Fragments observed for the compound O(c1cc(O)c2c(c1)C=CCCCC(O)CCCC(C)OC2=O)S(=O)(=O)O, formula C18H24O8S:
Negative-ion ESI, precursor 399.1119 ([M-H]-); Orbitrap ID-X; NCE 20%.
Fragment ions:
96.960 9 HO4S-
110.976 6
319.153 48 C18H23O5-
355.120 26 C17H23O6S-
381.099 6 C18H21O7S-
399.110 100 C18H23O8S-
